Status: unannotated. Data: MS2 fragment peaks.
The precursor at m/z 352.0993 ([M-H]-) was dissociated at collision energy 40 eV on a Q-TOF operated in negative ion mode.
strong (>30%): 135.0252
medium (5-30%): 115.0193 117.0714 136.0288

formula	C20H16FNO4
groups	carboxylic acid, amide, benzene ring, pyrrolidine, furan, aryl fluoride
smiles	O=C(O)C1CN(C(=O)c2cc3cccc(F)c3o2)CC1c1ccccc1
